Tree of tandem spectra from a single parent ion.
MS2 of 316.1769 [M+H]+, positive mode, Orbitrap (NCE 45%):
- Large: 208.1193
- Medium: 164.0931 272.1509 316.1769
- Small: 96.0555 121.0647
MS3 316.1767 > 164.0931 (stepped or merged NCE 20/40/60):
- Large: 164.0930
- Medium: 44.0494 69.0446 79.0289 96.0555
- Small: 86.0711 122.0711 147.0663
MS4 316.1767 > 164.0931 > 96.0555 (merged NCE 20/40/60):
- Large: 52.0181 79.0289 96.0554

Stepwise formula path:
C16H22N5O2+ -(C9H12O2)-> C7H10N5+
What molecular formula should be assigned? C16H21N5O2. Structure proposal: COc1ccc(Cc2c(N)nc(N3CCOCC3)nc2N)cc1.
